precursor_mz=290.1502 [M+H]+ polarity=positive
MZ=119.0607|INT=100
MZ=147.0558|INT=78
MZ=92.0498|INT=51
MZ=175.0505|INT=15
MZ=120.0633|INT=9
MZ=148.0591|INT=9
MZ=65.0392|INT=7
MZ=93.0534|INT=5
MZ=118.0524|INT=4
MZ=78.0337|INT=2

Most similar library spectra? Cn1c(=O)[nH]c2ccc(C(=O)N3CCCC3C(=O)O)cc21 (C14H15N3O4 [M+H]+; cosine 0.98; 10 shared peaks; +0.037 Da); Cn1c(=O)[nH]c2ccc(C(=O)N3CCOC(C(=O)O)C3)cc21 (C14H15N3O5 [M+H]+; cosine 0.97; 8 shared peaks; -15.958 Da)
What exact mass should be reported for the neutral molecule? 289.1426
Formulas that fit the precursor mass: C15H19N3O3 (+1.0 ppm), C11H23F3NO2P (+3.7 ppm), C8H16FN9O2 (+6.3 ppm), C15H22ClF2N (+7.1 ppm), C13H16FN7 (-7.6 ppm); 19 CHNOPSFCl formulas within 10 ppm
What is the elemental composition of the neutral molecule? C15H19N3O3
Structural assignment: CC1CN(C(=O)c2ccc3c(c2)[nH]c(=O)n3C)CC(C)O1
Name: 5-[(2R,6S)-2,6-dimethylmorpholine-4-carbonyl]-1-methyl-2,3-dihydro-1H-1,3-benzodiazol-2-one
Which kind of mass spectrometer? Bruker timsTOF Pro 2
CE: 60 eV
CCS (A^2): 171.0
